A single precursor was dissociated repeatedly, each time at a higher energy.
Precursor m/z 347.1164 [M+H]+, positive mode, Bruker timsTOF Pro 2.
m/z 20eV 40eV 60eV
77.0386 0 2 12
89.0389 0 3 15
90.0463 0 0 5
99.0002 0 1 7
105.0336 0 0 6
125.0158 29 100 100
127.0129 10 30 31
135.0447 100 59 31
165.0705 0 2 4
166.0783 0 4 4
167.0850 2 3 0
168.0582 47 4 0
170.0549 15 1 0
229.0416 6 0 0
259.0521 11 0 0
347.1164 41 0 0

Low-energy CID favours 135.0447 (C8H7O2+), whereas high-energy CID favours 125.0158 (C7H6Cl+).
FORMULA: C18H19ClN2O3
SMILES: CN(CC(=O)NCc1ccc2c(c1)OCO2)Cc1ccc(Cl)cc1
NAME: N-[(1,3-dioxaindan-5-yl)methyl]-2-{[(4-chlorophenyl)methyl](methyl)amino}acetamide
